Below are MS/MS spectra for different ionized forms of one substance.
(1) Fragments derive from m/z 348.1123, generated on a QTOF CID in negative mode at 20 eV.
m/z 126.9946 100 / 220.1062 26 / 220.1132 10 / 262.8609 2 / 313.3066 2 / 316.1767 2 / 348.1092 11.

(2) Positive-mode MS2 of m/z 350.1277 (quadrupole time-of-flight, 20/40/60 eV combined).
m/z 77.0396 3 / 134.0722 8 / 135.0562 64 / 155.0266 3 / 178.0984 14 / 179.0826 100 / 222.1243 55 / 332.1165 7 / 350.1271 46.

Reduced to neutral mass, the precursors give 349.1196 from 348.1123 as [M-H]-, 349.1204 from 350.1277 as [M+H]+.
Determine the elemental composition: C17H20ClN3O3
What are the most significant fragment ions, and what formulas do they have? from the [M+H]+ precursor, 332.1165 C17H19ClN3O2+, 222.1243 C11H16N3O2+, 135.0562 C7H7N2O+, 134.0722 C7H8N3+, 77.0396 C6H5+
Inferred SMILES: CC1Cc2c(C(=O)NCCOc3ccccc3Cl)n[nH]c2C(C)O1
